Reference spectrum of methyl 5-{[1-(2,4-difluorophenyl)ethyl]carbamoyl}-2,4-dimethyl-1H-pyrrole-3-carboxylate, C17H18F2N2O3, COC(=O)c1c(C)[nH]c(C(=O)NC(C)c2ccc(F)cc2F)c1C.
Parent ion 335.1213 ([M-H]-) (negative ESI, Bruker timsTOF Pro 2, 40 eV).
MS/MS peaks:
73.008 3
93.011 4
93.014 3
93.058 6
113.020 4
118.052 16
152.073 18
162.045 3
177.067 100
221.094 9
238.090 5
246.093 3
281.066 3
297.104 4
335.119 3
CCS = 190.7
